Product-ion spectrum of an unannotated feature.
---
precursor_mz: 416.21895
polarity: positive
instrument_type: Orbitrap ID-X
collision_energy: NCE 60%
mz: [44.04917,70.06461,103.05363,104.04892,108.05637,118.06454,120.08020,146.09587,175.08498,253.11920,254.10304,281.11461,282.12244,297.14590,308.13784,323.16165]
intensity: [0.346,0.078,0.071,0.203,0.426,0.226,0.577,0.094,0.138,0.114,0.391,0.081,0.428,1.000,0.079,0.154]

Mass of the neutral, [M+H]+ basis: 416.21895 - 1.0073 = 415.2117 Da
5 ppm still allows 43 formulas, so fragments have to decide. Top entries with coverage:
C23H25N7O -0.9 ppm, 100%
C20H34NO6P -1.7 ppm, 97%
C20H26FN7O2 -3.7 ppm, 100%
Tie-break: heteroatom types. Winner C23H25N7O (-0.9 ppm, RDBE 15); runner-up C20H26FN7O2 needs more element kinds.
Explaining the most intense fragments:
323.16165 C17H19N6O+, loss of C6H7N
297.14590 C15H17N6O+, loss of C8H9N
282.12244 C14H14N6O+, loss of C9H12N
254.10304 C13H12N5O+, loss of C10H14N2
175.08498 C8H9N5+, loss of C15H17N2O
120.08020 C8H10N+, loss of C15H16N6O
118.06454 C8H8N+, loss of C15H18N6O
104.04892 C7H6N+, loss of C16H20N6O
44.04917 C2H6N+, loss of C21H20N6O
Fragments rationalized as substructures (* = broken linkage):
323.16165 *CCN(CC*)c1nc(Nc2ccc(OC)cc2)nc2c1cnn2C
254.10304 *c1nc(Nc2ccc(OC)cc2)nc2c1cnn2C
Correct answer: COc1ccc(Nc2nc(N3CCN(c4ccccc4)CC3)c3cnn(C)c3n2)cc1 with formula C23H25N7O
